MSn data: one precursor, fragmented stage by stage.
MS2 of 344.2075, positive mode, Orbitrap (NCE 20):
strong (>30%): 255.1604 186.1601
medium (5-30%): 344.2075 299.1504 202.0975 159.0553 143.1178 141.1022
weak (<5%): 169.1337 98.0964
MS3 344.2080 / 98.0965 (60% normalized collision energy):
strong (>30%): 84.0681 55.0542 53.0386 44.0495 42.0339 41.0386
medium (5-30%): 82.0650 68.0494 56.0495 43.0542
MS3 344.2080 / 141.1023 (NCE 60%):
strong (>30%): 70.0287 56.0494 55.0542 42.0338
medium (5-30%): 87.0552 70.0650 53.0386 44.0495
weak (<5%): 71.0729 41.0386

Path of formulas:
C18H26N5O2+, minus C12H14N4O2 gives C6H12N+
C18H26N5O2+, minus C11H13N3O gives C7H13N2O+
Adduct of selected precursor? [M+H]+
What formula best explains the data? C18H25N5O2
Structural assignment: CN(C)C(=O)N1CCN(C(=O)Cc2[nH]nc3ccccc23)C(C)(C)C1
